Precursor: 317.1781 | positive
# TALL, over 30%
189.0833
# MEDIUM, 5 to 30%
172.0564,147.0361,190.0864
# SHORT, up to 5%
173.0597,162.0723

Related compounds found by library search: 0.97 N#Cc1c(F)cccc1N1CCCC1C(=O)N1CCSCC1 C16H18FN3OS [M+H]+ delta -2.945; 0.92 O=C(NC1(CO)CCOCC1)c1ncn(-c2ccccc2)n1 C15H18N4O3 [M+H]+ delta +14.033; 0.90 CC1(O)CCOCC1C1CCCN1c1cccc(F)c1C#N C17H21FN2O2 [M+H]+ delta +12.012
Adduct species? [M+H]+
Molecule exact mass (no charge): 316.1699
Give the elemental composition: C17H21FN4O
Formula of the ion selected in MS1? C17H22FN4O+
Formula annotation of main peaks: 189.0833 C11H10FN2+, 172.0564 C11H7FN+, 147.0361 C8H4FN2+
Which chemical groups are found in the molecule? amide, tertiary amine, aniline nitrogen, nitrile, benzene ring, piperazine, pyrrolidine
Predicted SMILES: C1(C(=O)N2CCN(C)CC2)CCCN1c1cccc(F)c1C#N
Instrument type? Bruker timsTOF Pro 2
Energy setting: 40 eV
